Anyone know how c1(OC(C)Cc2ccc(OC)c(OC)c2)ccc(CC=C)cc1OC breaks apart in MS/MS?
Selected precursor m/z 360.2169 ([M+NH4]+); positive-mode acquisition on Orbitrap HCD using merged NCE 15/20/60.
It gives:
# m/z	intensità	assegnazione
91.0540	4	C7H7+
121.0646	4	C8H9O+
132.0568	2	C9H8O+
136.0517	6	C8H8O2+
138.0675	6	C8H10O2+
147.0804	3	C10H11O+
148.0881	4	C10H12O+
149.0596	3	C9H9O2+
151.0752	32	C9H11O2+
164.0832	7	C10H12O2+
179.1068	100	C11H15O2+
